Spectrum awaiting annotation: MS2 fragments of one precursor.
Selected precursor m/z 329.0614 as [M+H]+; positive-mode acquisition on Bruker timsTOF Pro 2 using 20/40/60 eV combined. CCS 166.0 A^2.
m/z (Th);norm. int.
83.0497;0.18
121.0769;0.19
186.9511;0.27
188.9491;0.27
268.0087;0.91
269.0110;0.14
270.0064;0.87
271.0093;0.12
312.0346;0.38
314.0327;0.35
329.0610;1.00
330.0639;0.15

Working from [M+H]+: M = 329.0614 - 1.0073 = 328.0541 Da.
Elemental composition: C12H17BrN4O2, +1.9 ppm, RDBE 6.
Identify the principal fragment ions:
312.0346 C12H15BrN3O2+, loss of ammonia (H3N)
268.0087 C10H11BrN3O+, loss of C2H7NO
186.9511 C5H4BrN2O+, loss of C7H14N2O
121.0769 C7H9N2+, loss of C5H9BrN2O2
83.0497 C5H7O+, loss of C7H11BrN4O
Substructures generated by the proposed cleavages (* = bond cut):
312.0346 *C(=O)CC1CCN(c2ncc(Br)c(OC)n2)CC1
268.0087 *C1CCN(c2ncc(Br)c(OC)n2)CC1
186.9511 *c1ncc(Br)c(OC)n1
Our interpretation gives 2-[1-(5-bromo-4-methoxypyrimidin-2-yl)piperidin-4-yl]acetamide (C12H17BrN4O2): COc1nc(N2CCC(CC(N)=O)CC2)ncc1Br
Remember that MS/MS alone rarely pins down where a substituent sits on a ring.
